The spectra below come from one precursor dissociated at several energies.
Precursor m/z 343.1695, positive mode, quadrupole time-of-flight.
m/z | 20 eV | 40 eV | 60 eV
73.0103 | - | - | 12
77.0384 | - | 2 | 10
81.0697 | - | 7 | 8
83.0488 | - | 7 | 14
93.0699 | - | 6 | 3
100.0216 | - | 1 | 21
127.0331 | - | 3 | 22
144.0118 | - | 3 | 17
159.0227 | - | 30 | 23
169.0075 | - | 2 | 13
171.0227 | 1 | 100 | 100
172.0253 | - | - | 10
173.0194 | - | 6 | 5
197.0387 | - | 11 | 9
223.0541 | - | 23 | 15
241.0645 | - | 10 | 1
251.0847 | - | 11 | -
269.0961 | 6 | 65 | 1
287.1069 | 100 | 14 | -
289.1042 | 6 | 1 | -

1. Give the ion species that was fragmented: [M+H]+
2. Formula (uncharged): C16H26N2O4S
3. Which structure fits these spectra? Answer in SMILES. Cc1nc(NCC(O)C2CCOCC2)sc1C(=O)OC(C)(C)C
4. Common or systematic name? tert-butyl 2-{[2-hydroxy-2-(oxan-4-yl)ethyl]amino}-4-methyl-1,3-thiazole-5-carboxylate
